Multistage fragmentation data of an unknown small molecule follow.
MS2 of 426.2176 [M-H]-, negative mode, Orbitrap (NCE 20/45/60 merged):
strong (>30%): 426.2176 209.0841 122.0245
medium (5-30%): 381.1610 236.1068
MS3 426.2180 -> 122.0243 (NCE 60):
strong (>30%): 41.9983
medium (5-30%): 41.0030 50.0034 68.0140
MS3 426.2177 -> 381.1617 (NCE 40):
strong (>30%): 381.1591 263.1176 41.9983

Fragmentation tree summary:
C27H28N3O2- -(C2H7N)-> C25H21N2O2-
1. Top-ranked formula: C27H29N3O2
2. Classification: Anilides
3. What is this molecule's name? Mozavaptan
4. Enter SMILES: Cc1ccccc1C(=O)Nc1ccc(C(=O)N2CCCC(N(C)C)c3ccccc32)cc1
